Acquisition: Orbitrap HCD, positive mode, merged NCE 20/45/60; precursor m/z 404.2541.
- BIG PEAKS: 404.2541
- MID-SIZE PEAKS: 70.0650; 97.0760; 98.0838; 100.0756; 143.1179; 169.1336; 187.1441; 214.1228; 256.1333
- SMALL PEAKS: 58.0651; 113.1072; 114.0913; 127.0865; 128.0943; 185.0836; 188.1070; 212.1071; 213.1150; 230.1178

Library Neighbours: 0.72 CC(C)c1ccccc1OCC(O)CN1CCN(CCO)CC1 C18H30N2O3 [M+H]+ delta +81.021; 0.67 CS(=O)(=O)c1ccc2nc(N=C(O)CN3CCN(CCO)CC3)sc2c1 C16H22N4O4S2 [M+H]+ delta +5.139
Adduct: [M+H]+
Candidate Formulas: C12H31F2N9O4 (+0.3 ppm), C22H33N3O4 (-0.7 ppm), C13H32F3N9S (+3.7 ppm), C25H32F3N (-4.6 ppm); 23 CHNOPSFCl formulas within 5 ppm
Formula: C22H33N3O4
Fragments: 214.1228 C14H16NO+, 187.1441 C9H19N2O2+, 143.1179 C7H15N2O+, 100.0756 C5H10NO+, 70.0650 C4H8N+
Rdbe: 8
Groups: ketone, alcohol, tertiary amine, benzene ring, indole, piperazine
Smiles: CCn1c(C)c(C(C)=O)c2cc(OCC(O)CN3CCN(CCO)CC3)ccc21
